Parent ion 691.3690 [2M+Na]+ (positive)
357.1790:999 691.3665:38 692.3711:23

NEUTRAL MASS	334.1893
FORMULA	C18H26N2O4
PRECURSOR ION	C36H52N4NaO8+
FRAGMENTS	357.1790 C18H26N2NaO4+
INSTRUMENT	Bruker timsTOF Pro 2
COLLISION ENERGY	20 eV
CCS	257.7
